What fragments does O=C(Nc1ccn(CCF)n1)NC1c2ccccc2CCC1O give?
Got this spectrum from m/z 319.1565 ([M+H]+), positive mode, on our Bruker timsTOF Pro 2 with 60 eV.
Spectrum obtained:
81.046:83  82.041:118  91.055:254  110.035:621  115.055:183
117.071:278  118.041:81  127.055:363  128.063:1000 [C5H7FN3+]  129.070:786 [C10H9+]
136.051:417  156.058:454 [C6H7FN3O+]
